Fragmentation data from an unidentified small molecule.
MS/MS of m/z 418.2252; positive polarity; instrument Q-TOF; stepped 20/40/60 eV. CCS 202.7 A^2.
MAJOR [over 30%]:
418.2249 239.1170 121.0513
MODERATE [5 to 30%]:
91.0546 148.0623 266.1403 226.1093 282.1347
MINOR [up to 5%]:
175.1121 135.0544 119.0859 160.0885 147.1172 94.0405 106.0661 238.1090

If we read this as [M+H]+, the neutral should be 418.2252 - 1.0073 = 417.2179 Da.
Candidates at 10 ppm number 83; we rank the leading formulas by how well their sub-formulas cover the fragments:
C22H32N3O3P -0.5 ppm, 100%
C21H28FN5O3 +0.7 ppm, 100%
C23H32ClN3O2 -0.9 ppm, 100%
C24H27N5O2 +3.5 ppm, 100%
Rather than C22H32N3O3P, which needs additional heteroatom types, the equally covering C24H27N5O2 is selected (+3.5 ppm, RDBE 14).
Assigned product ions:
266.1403 C15H16N5+, loss of C9H12O2
226.1093 C12H12N5+, loss of C12H16O2
148.0623 C6H6N5+, loss of C18H22O2
121.0513 C5H5N4+, loss of C19H23NO2
91.0546 C7H7+, loss of C17H21N5O2; benzyl/tropylium
Putative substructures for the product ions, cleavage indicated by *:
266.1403 *CC(*)Cn1cnc2c(NCc3ccccc3)ncnc21
226.1093 *n1cnc2c(NCc3ccccc3)ncnc21
121.0513 *c1ncnc2c1ncn2*
91.0546 *Cc1ccccc1
Final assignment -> 1-[6-(benzylamino)-9H-purin-9-yl]-3-(2,3,6-trimethylphenoxy)propan-2-ol, C24H27N5O2, Cc1ccc(C)c(OCC(O)Cn2cnc3c(NCc4ccccc4)ncnc32)c1C
